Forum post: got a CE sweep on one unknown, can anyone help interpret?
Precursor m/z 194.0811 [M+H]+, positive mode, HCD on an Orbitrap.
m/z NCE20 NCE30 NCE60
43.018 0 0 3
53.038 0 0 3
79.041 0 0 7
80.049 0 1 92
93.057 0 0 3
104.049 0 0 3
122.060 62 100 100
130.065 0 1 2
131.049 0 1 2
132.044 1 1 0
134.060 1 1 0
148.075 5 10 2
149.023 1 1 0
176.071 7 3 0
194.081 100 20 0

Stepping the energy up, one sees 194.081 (C10H12NO3+) lose its lead to 122.060 (C7H8NO+).
Which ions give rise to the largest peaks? 122.060 C7H8NO+, 80.049 C5H6N+
Proposed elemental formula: C10H11NO3
Canonical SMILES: O=C(O)C1CC(O)(c2cccnc2)C1
